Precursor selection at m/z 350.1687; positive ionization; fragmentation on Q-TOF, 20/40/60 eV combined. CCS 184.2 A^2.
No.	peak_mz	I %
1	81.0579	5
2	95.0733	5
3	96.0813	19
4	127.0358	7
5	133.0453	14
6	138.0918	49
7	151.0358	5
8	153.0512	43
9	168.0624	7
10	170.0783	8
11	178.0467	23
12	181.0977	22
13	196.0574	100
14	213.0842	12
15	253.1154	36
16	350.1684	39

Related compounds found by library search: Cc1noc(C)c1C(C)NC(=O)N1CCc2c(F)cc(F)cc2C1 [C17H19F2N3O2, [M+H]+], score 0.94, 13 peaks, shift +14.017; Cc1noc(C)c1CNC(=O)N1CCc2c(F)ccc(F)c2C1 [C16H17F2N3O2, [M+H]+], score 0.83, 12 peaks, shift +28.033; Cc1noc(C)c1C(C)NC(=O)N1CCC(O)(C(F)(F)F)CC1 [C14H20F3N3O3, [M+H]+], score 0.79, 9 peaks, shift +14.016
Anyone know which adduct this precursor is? [M+H]+
What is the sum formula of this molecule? C18H21F2N3O2
Resolved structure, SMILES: CCC(NC(=O)N1CCc2c(F)ccc(F)c2C1)c1c(C)noc1C
